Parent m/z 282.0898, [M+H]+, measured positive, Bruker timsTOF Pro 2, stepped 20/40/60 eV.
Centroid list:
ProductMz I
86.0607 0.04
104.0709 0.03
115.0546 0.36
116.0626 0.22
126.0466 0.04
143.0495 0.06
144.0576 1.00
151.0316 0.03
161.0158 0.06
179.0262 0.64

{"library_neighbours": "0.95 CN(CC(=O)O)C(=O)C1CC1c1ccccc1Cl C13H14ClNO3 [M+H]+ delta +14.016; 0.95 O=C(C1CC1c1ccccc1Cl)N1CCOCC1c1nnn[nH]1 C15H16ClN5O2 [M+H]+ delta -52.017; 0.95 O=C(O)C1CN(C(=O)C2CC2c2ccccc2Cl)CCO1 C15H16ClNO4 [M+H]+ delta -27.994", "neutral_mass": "281.0819", "candidate_formulas": "C14H16ClNO3 (+2.3 ppm), C12H12F5NO (-4.9 ppm), C10H14F3N3OS (+5.5 ppm), C8H17ClN5O2P (+6.0 ppm), C10H20NO4PS (-9.0 ppm); 35 CHNOPSFCl formulas within 10 ppm", "formula": "C14H16ClNO3", "precursor_ion": "C14H17ClNO3+", "smiles": "O=C(O)CCCNC(=O)C1CC1c1ccccc1Cl"}
